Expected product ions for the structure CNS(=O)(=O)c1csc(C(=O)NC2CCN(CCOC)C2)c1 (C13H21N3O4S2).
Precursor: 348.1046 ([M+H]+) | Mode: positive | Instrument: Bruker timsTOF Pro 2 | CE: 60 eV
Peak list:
203.9796	37
174.9517	19
126.9845	17
96.0811	100
82.9954	82
70.9955	13
70.0658	15
68.0499	23
CCS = 185.0
